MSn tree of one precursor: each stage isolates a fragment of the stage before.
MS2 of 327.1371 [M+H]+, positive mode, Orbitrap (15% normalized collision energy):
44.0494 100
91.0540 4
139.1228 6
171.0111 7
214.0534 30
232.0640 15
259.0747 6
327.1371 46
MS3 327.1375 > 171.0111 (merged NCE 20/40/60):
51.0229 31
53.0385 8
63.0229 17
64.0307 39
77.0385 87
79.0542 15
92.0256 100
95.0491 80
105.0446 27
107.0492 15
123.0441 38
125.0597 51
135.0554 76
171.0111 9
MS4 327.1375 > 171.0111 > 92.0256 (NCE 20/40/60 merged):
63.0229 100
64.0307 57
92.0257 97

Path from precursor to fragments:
C15H23N2O4S+ -(C8H16N2O)-> C7H7O3S+ -(CH3O2S)-> C6H4O+
Q: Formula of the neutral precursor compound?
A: C15H22N2O4S
Q: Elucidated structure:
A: COc1ccc(S(=O)(=O)N(C)CC(=O)NC2CCCC2)cc1
